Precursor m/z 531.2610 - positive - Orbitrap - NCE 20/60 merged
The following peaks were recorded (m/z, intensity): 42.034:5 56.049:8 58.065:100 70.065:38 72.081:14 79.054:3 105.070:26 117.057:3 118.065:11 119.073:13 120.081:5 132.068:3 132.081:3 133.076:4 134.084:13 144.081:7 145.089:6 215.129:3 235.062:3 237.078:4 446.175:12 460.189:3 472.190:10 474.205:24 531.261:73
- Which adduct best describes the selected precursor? [M+H]+
- Exact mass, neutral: 530.2543
- Give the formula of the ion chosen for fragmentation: C31H31N8O+
- Which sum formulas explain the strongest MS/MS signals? 105.070 C8H9+; 70.065 C4H8N+; 58.065 C3H8N+
- Molecular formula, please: C31H30N8O
- From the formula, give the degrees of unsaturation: 21
- Chemical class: Piperazines
- Structure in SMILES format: Cc1cccc(C)c1-n1c(=O)c2cnc(Nc3ccc(N4CCN(C)CC4)cc3)nc2n2c3ccccc3nc12
- Record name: Lck Inhibitor
